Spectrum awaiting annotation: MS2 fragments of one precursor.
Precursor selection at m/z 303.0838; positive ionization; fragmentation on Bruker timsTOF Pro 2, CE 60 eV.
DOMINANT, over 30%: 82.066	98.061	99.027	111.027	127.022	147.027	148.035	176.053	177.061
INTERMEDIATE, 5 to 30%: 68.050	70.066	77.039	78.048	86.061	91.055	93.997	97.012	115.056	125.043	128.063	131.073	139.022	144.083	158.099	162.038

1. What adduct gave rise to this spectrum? [M+H]+
2. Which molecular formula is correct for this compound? C12H18N2O3S2
3. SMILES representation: s1c(S(=O)(=O)N2CCC(C(=O)NC)C2)cc(C)c1C
